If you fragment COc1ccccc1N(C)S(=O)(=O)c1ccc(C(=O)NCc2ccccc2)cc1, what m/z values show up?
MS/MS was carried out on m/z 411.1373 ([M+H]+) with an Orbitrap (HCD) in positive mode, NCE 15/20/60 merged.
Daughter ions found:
91.0539: 22 / 94.0648: 6 / 95.0488: 2 / 122.0597: 49 / 137.0833: 100
